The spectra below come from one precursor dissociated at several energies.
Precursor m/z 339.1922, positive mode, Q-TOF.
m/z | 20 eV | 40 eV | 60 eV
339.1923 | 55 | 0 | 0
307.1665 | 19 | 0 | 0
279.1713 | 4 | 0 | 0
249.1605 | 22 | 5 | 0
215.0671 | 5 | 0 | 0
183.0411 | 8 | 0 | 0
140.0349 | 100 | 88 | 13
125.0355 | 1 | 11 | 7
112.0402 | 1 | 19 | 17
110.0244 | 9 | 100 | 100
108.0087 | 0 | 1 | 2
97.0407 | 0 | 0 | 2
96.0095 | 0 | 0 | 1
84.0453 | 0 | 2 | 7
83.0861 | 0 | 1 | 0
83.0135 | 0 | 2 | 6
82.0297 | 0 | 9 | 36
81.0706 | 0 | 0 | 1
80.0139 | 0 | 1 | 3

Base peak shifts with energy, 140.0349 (C6H6NO3+) first, then 110.0244 (C5H4NO2+) at the top of the ramp.
Adduct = [M+H]+
Fragments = 307.1665 C16H23N2O4+, 249.1605 C14H21N2O2+, 140.0349 C6H6NO3+, 125.0355 C5H5N2O2+, 112.0402 C5H6NO2+, 110.0244 C5H4NO2+, 82.0297 C4H4NO+
Formula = C17H26N2O5
Smiles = COC(=O)c1ncoc1COCC(=O)NCC1(C)CCCCCC1
Name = methyl 5-[({[(1-methylcycloheptyl)methyl]carbamoyl}methoxy)methyl]-1,3-oxazole-4-carboxylate
